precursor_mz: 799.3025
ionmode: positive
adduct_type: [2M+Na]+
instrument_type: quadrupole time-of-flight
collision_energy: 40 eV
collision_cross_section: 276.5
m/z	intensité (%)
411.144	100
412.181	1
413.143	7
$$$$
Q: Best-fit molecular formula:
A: C21H25ClN2O3
